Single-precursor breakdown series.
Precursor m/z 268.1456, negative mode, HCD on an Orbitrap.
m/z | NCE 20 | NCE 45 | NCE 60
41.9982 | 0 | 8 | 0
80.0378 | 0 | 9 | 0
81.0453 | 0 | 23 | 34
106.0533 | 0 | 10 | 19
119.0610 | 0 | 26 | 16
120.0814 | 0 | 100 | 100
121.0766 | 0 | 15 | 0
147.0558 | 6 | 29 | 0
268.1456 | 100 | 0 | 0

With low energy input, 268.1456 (C16H18N3O-) is the prominent product ion; with high energy input, 120.0814 (C8H10N-) is.
1. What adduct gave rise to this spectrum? [M-H]-
2. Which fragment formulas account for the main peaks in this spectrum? 147.0558 C8H7N2O-, 121.0766 C7H9N2-, 120.0814 C8H10N-, 119.0610 C7H7N2-, 106.0533 C6H6N2-, 81.0453 C4H5N2-
3. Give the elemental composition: C16H19N3O
4. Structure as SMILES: C1(C(=O)Nc2ccc(C)c(C)c2)CC1c1cncn1C
